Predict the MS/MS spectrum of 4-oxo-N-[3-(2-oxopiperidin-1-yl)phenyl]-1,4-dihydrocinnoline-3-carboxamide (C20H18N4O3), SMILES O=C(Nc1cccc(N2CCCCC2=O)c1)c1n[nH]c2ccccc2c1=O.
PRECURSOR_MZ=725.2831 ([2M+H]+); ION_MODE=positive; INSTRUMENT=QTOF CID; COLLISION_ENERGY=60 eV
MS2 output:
- abundant, > 30 %: 191.1186 [C11H15N2O+]
- less abundant, 5–30 %: 173.0357 [C9H5N2O2+]; 345.1356 [C20H17N4O2+]; 363.1455 [C20H19N4O3+]
